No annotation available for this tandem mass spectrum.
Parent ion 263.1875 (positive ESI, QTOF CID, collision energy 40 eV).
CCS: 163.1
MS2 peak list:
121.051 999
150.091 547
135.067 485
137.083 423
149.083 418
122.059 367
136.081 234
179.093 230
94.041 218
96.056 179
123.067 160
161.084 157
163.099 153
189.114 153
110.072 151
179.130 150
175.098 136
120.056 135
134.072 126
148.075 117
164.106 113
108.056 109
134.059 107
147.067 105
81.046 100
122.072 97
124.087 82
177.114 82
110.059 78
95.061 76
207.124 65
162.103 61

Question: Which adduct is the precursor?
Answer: [M+H]+
Question: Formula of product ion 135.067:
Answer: C6H7N4+
Question: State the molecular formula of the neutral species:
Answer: C14H22N4O
Question: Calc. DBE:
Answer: 6
Question: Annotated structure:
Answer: C1CC1C1CN(c2nccnc2NCC)CC(C)O1
